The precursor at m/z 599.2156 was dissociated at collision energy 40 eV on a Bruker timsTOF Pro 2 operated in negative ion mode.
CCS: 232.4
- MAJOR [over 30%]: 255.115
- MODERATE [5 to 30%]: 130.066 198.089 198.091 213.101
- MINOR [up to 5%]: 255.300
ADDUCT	[2M-H]-
FORMULA	C16H16N2O4
FRAGMENTS	255.115 C15H15N2O2-; 130.066 C9H8N-
GROUPS	carboxylic acid; amide; benzene ring
SMILES	Cc1noc(C)c1C(=O)N1CCc2ccccc2C1C(=O)O
